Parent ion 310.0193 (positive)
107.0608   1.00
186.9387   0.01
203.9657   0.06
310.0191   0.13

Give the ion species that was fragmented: [M+H]+. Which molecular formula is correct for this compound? C12H12BrN3O2. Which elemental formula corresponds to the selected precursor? C12H13BrN3O2+. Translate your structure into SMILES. Cc1cc(Br)oc1C(=O)NCCc1ccnnc1. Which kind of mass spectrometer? Bruker timsTOF Pro 2. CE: 20 eV. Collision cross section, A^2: 164.9.
